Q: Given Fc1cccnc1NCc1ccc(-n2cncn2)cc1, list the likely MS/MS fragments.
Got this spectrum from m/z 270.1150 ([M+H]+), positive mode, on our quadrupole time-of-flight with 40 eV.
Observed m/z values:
77.040 (I=13) [C6H5+]
78.035 (I=4) [C5H4N+]
104.051 (I=100) [C7H6N+]
125.052 (I=7) [C6H6FN2+]
131.061 (I=40)
158.072 (I=35) [C9H8N3+]
